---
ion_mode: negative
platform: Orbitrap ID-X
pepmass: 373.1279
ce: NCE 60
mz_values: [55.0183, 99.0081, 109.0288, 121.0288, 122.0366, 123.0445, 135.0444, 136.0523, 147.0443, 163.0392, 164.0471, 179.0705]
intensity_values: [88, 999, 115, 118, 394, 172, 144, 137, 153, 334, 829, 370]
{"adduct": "[M-H]-", "precursor_ion": "C20H21O7-", "formula": "C20H22O7", "rdbe": "10", "np_class": "Shikimates and Phenylpropanoids > Lignans", "groups": "lactone, phenol, alcohol, methoxy, benzene ring", "smiles": "COc1cc(CC2COC(=O)C2(O)Cc2ccc(O)c(OC)c2)ccc1O", "reported_from": "Wikstroemia indica, Trachelospermum axillare and 16 more"}
